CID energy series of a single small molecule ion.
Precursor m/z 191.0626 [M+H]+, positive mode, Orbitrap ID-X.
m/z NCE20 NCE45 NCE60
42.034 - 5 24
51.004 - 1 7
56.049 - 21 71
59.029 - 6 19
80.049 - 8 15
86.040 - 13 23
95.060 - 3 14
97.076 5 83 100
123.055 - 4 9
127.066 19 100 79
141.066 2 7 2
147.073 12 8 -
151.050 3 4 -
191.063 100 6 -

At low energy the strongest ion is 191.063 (C7H9F2N2O2+), but at high energy 97.076 (C5H9N2+) outgrows it.
For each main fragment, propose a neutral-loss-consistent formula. 147.073 C6H9F2N2+; 127.066 C6H8FN2+; 97.076 C5H9N2+; 95.060 C5H7N2+; 80.049 C5H6N+. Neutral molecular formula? C7H8F2N2O2. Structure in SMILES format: Cc1nn(C)c(C(F)F)c1C(=O)O.
